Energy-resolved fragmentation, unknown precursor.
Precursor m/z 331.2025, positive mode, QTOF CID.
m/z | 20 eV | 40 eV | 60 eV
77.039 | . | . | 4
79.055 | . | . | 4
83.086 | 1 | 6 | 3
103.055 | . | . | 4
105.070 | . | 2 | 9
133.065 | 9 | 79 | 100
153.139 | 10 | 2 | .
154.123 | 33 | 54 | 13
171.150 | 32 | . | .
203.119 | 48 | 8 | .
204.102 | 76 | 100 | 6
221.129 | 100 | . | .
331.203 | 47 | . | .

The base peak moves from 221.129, C12H17N2O2+, at the lowest energy to 133.065, C9H9O+, at the highest.
{"adduct": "[M+H]+", "formula": "C19H26N2O3", "smiles": "O=C(Cc1ccc2c(c1)CCO2)NCCNC(=O)CC1CCCC1"}
